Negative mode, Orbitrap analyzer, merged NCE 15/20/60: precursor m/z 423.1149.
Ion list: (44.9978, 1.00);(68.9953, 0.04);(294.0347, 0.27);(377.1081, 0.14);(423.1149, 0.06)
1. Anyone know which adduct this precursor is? [M+HCOO]-
2. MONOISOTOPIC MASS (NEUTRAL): 378.1167
3. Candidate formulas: C17H16F6N2O (0.0 ppm), C10H27N4O5PS2 (+1.7 ppm), C13H18N10S2 (+2.6 ppm), C17H22N4O2S2 (-4.6 ppm), C11H22Cl2F2N6O2 (+4.7 ppm); 69 CHNOPSFCl formulas within 5 ppm
4. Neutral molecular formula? C17H16F6N2O
5. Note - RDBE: 8
6. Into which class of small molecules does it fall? Organoheterocyclic compounds > Quinolines and derivatives > 4-quinolinemethanols
7. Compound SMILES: OC(c1cc(C(F)(F)F)nc2c(C(F)(F)F)cccc12)C1CCCCN1
8. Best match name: mefloquine
